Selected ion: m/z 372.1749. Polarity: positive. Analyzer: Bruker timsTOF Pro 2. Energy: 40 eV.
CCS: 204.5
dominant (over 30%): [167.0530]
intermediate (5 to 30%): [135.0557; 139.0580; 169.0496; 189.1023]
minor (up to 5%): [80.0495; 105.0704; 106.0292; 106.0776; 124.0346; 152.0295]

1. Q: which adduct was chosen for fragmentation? [M+H]+
2. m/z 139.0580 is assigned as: C8H11S+
3. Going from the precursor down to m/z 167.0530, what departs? C11H15N3O
4. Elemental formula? C20H25N3O2S
5. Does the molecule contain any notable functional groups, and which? amide; pyridine; piperidine; thiophene
6. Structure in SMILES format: CC(C)(C)c1ccc(C(=O)NC2CCN(C(=O)c3ccncc3)CC2)s1
7. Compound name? 5-tert-butyl-N-[1-(pyridine-4-carbonyl)piperidin-4-yl]thiophene-2-carboxamide
